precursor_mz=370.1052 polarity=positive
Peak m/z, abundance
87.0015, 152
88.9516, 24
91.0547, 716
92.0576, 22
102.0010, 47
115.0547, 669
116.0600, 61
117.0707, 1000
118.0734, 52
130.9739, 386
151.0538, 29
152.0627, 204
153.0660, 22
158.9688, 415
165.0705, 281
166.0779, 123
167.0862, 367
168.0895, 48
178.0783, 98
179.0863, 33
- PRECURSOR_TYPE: [M+H]+
- Which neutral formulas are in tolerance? C16H20NO7P (+0.5 ppm), C19H19N3OS2 (+2.6 ppm), C15H17ClFN5O3 (-6.7 ppm), C13H16ClN7O4 (+7.3 ppm), C12H21F5NO2PS (+7.7 ppm); 123 CHNOPSFCl formulas within 10 ppm
- Elemental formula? C19H19N3OS2
- Putative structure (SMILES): c1ccccc1C(CCNC(=O)CSc1nncs1)c1ccccc1
- Instrument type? Bruker timsTOF Pro 2
- Which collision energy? 60 eV
- Collision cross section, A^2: 189.5
